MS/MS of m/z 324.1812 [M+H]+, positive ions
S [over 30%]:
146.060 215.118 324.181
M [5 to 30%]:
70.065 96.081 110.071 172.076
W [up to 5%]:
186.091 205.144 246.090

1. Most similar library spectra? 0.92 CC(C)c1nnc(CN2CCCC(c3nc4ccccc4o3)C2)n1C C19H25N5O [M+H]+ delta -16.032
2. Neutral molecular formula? C18H21N5O
3. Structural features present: tertiary amine; benzene ring; piperidine
4. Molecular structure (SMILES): c1ccc2oc(C3CCCN(Cc4nnc5n4CCC5)C3)nc2c1
5. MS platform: Orbitrap ID-X
6. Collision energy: stepped or merged NCE 20/30/60
